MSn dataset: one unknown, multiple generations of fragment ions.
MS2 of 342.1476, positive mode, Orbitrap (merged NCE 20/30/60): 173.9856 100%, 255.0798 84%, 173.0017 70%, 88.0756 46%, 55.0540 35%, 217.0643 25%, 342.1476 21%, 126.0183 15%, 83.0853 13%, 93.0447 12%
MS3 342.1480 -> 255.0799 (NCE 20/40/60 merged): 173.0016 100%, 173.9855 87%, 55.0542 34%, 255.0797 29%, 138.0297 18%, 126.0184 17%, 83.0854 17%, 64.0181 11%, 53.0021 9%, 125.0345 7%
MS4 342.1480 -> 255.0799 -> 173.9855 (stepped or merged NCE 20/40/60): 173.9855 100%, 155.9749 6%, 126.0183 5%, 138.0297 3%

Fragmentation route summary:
C15H24N3O4S+ -(C4H9NO)-> C11H15N2O3S+
Which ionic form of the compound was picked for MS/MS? [M+H]+. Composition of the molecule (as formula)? C15H23N3O4S. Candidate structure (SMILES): O=C(NC1CCCCC1)c1cc(S(=O)(=O)N2CCOCC2)c[nH]1.
